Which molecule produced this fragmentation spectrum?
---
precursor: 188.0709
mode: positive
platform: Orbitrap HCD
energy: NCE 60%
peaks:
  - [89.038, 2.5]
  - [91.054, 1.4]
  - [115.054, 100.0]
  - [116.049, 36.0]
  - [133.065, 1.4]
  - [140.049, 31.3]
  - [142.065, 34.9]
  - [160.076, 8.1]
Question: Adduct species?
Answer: [M+H]+
Question: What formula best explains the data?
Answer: C11H9NO2
Question: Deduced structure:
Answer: Cc1cc(C(=O)O)nc2ccccc12
